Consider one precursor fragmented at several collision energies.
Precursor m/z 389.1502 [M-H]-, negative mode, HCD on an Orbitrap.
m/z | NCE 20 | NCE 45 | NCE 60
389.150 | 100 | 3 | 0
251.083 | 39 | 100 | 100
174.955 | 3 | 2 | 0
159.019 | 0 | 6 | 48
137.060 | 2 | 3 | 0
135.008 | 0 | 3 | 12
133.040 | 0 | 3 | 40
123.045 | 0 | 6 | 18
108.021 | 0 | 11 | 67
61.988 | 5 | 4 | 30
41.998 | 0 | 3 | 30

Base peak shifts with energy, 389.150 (C23H21N2O4-) first, then 251.083 (C15H11N2O2-) at the top of the ramp.
1. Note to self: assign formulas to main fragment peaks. 251.083 C15H11N2O2-, 159.019 C8H3N2O2-, 133.040 C7H5N2O-, 123.045 C7H7O2-, 41.998 CNO-
2. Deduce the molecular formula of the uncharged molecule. C23H22N2O4
3. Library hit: 2,6-dimethoxy-N-{3-[(2-methylbenzoyl)amino]phenyl}benzamide
4. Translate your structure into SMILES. COc1cccc(OC)c1C(=O)Nc1cccc(NC(=O)c2ccccc2C)c1
